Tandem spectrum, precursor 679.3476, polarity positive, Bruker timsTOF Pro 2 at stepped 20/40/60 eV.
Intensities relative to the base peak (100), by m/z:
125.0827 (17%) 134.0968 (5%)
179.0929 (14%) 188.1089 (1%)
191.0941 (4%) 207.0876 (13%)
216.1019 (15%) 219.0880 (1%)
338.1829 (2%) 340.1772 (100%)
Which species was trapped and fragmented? [2M+H]+
Mass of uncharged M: 339.1695
Give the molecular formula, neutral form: C18H21N5O2
Which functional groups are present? amide; lactam; benzene ring
Give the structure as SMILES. C1CCn2ncnc2N1C(=O)C1CC(=O)N(c2ccccc2CC)C1
Title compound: 1-(2-ethylphenyl)-4-{4H,5H,6H,7H-[1,2,4]triazolo[1,5-a]pyrimidine-4-carbonyl}pyrrolidin-2-one
